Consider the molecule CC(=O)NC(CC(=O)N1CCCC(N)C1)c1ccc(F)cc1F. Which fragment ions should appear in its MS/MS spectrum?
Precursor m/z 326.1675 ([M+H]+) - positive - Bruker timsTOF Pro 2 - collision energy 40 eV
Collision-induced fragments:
above 30% of base peak | 84.0810 [C5H10N+] / 142.0467 [C7H6F2N+] / 167.0307 [C9H5F2O+]
5-30% | 82.0651 [C5H8N+] / 99.0920 [C5H11N2+] / 101.1077 [C5H13N2+] / 127.0869 [C6H11N2O+] / 139.0358 [C8H5F2+] / 184.0570 [C9H8F2NO+]
below 5% | 100.0755 [C5H10NO+] / 126.0918 [C7H12NO+] / 250.1051 [C14H14F2NO+]
